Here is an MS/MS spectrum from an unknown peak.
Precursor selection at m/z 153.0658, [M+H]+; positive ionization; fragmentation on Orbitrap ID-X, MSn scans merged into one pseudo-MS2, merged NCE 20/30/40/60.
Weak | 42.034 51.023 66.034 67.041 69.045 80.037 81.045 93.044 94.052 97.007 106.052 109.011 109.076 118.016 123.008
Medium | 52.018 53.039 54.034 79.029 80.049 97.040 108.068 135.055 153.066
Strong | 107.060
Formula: C7H8N2O2
Smiles: O=C(O)CCc1cnccn1
Name: 3-(Pyrazin-2-yl)propanoic acid
